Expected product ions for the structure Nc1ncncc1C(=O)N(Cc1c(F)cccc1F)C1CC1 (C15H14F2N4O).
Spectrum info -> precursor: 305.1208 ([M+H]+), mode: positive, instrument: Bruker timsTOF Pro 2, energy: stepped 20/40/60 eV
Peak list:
strong [> 30 %] at m/z 127.0360, 305.1218.
medium [5–30 %] at m/z 95.0245, 95.0484, 122.0359, 163.0624, 184.0941.
weak [≤ 5 %] at m/z 101.0201, 150.0686, 178.0854, 200.0631, 248.0641.
CCS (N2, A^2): 165.7
